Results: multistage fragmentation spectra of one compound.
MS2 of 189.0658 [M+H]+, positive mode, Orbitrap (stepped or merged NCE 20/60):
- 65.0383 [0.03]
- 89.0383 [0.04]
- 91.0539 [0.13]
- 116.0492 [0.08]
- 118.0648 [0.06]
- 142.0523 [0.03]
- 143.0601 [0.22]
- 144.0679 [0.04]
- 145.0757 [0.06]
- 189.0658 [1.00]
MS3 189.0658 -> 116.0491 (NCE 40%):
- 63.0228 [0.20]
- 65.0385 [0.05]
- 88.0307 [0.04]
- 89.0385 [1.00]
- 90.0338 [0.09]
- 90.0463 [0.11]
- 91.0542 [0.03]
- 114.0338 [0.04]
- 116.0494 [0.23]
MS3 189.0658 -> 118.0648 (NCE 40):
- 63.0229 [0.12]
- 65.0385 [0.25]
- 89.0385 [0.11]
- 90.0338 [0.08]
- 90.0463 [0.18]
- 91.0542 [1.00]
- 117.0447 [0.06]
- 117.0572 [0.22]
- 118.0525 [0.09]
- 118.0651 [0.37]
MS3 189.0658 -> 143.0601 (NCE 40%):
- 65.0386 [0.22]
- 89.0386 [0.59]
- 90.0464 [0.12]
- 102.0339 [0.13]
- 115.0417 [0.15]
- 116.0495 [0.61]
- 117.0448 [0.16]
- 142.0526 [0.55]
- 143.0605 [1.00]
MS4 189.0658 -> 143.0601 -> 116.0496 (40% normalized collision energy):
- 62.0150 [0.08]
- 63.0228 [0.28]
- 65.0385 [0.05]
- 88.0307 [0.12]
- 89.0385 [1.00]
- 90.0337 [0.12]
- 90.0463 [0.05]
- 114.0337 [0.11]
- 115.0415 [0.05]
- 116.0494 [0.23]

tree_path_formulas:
C10H9N2O2+ -(CH2O2)-> C9H7N2+ -(CHN)-> C8H6N+
Q: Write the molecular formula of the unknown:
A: C10H8N2O2
Q: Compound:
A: 7-Methylquinoxaline-6-carboxylic acid
Q: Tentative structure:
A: Cc1cc2nccnc2cc1C(=O)O
